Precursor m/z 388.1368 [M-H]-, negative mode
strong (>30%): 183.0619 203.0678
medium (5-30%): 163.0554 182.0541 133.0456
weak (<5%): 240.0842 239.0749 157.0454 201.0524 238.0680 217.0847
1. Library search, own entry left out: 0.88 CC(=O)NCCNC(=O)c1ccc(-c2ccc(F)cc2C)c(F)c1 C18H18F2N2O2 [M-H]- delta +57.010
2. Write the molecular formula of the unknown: C21H21F2NO4
3. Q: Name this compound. 2-(1-{2,4'-difluoro-2'-methyl-[1,1'-biphenyl]-4-yl}-N-(oxan-4-yl)formamido)acetic acid
4. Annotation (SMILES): Cc1cc(F)ccc1-c1ccc(C(=O)N(CC(=O)O)C2CCOCC2)cc1F
5. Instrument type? Bruker timsTOF Pro 2
6. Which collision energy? 60 eV
7. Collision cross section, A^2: 199.8
